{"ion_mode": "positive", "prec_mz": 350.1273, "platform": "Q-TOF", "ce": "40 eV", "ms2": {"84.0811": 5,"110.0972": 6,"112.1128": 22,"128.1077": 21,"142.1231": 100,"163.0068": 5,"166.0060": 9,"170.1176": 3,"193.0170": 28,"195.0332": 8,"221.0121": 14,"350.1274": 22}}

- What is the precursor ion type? [M+H]+
- Annotation, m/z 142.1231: C8H16NO+
- What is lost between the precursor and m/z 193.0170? C8H15NO2
- Formula: C17H20ClN3O3
- Note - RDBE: 9
- Elucidated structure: CC1(C)CN(C(=O)Cn2cnc3c(Cl)cccc3c2=O)CC(C)O1
